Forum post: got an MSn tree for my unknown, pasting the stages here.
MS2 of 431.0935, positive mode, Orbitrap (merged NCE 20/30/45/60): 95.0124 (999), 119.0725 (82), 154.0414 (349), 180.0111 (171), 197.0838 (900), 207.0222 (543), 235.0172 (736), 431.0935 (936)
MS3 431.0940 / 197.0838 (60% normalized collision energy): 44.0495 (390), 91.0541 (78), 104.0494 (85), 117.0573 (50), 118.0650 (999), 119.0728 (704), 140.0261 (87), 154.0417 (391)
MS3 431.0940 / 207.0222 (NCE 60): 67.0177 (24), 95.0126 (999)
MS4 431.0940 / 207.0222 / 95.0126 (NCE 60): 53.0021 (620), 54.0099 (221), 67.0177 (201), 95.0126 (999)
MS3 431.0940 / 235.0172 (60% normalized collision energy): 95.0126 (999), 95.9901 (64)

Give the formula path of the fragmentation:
C20H20ClN4O3S+, minus C10H6N2O3S gives C10H14ClN2+
C20H20ClN4O3S+, minus C11H13ClN2O gives C9H7N2O2S+, minus C4H4N2S gives C5H3O2+
C20H20ClN4O3S+, minus C10H13ClN2 gives C10H7N2O3S+
What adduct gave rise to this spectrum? [M+H]+. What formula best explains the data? C20H19ClN4O3S. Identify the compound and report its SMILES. O=C(Nc1nc(CC(=O)N2CCN(c3cccc(Cl)c3)CC2)cs1)c1ccco1.
